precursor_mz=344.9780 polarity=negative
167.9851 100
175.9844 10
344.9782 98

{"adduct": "[M-H]-", "neutral_mass": "345.9849", "formula": "C12H11ClN2O4S2", "precursor_ion": "C12H10ClN2O4S2-", "fragments": "175.9844 C5H6NO2S2-, 167.9851 C7H3ClNO2-", "smiles": "CNS(=O)(=O)c1csc(C(=O)Nc2ccc(Cl)cc2O)c1", "instrument": "Bruker timsTOF Pro 2", "collision_energy": "20 eV", "ccs": "175.3"}
